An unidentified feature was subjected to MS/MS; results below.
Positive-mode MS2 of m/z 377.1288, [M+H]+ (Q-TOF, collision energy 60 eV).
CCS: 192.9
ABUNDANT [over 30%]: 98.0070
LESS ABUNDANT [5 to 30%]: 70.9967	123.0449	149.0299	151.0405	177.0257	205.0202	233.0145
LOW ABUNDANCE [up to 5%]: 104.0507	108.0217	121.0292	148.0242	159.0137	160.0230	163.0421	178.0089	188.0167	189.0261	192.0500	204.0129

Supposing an [M+H]+ ion, M works out to 377.1288 - 1.0073 = 376.1215 Da.
Neutral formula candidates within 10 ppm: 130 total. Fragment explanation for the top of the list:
C10H20N10O2S2 +0.8 ppm, 99%
C12H15F3N8O3 -1.1 ppm, 95%
C16H25ClN2O4S -2.2 ppm, 94%
C17H20N4O4S +2.7 ppm, 100%
The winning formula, C17H20N4O4S, shows a +2.7 ppm deviation and RDBE 10.
My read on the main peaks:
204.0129 C10H6NO2S+, loss of C7H15N3O2
151.0405 C8H7O3+, loss of C9H14N4OS
123.0449 C7H7O2+, loss of C10H14N4O2S
104.0507 C7H6N+, loss of C10H15N3O4S
98.0070 C4H4NS+, loss of C13H17N3O4
Likely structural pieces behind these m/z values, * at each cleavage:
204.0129 *Oc1cc(*)ccc1OCc1cscn1
151.0405 *Oc1ccc(C(*)=O)cc1OC
123.0449 *Oc1ccc(*)cc1OC
98.0070 *Cc1cscn1
It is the C17H20N4O4S compound drawn as C1CC(NC(N)=O)CN1C(=O)c1ccc(OCc2cscn2)c(OC)c1.
